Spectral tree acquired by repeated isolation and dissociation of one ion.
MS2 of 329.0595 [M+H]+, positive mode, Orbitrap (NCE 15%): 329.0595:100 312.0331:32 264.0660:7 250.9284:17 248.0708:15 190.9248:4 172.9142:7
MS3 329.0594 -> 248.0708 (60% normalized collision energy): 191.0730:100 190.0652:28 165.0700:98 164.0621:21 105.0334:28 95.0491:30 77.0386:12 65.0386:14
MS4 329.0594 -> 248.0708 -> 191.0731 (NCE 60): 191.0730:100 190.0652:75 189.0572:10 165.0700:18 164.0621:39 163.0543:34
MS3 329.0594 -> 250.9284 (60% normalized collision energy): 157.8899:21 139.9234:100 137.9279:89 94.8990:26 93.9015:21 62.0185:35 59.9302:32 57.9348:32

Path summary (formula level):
C16H13N2O4S+ -(H3NO2S)-> C16H10NO2+ -(C2HO2)-> C14H9N+
{"formula": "C16H12N2O4S", "smiles": "O=C1C(Nc2ccc(S(N)(=O)=O)cc2)=CC(=O)c2ccccc21"}
